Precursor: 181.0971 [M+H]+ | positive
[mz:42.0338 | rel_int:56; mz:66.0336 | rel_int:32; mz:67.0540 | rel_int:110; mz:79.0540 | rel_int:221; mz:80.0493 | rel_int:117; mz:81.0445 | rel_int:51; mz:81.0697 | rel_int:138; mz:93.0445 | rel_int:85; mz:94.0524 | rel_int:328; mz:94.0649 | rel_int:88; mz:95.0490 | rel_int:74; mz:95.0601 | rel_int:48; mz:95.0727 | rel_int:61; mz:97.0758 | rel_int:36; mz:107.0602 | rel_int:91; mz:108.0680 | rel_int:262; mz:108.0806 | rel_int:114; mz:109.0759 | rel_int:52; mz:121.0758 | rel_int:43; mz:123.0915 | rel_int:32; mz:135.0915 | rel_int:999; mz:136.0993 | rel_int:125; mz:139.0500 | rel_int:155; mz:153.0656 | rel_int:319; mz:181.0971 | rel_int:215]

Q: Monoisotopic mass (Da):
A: 180.0899
Q: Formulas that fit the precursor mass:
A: C9H12N2O2 (-0.3 ppm), C4H13ClN6 (+4.5 ppm)
Q: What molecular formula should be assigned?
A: C9H12N2O2
Q: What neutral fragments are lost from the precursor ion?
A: C2H4 (ethylene) to 153.0656, CH2O2 (formic acid (or H2O + CO)) to 135.0915
Q: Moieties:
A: imidazole
Q: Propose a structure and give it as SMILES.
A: c1[nH]c2c([n+]1CC(=O)[O-])CCCC2
Q: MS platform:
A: Orbitrap ID-X
Q: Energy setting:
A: NCE 60
